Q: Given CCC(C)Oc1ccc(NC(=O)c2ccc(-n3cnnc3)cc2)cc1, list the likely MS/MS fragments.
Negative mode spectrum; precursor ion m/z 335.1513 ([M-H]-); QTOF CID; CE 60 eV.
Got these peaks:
(78.0350;17) C5H4N-
(106.0299;29) C6H4NO-
(134.0251;100) C7H4NO2-
(250.0631;2)
(277.0730;4) C15H9N4O2-
